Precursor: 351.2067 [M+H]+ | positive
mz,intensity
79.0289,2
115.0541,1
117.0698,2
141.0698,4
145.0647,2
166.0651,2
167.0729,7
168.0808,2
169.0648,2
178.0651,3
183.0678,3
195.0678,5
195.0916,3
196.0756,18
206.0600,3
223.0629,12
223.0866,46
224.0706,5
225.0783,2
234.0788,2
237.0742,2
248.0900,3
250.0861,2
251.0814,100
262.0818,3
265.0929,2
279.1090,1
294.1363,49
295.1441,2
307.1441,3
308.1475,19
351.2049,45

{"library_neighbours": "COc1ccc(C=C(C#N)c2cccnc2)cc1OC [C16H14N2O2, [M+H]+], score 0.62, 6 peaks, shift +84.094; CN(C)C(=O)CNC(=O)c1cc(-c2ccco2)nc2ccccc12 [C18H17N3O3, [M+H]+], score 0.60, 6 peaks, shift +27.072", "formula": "C22H26N2O2", "precursor_ion": "C22H27N2O2+", "fragments": "294.1363 C18H18N2O2+, 251.0814 C15H11N2O2+, 223.0866 C14H11N2O+", "rdbe": "11", "class": "Benzenoids > Anthracenes > Anthraquinones", "smiles": "CCCCNc1ccc(NCCCC)c2c1C(=O)c1ccccc1C2=O", "name": "Solvent blue 35", "instrument": "Orbitrap ID-X, MSn scans merged into one pseudo-MS2", "collision_energy": "merged NCE 20/30/40/60"}
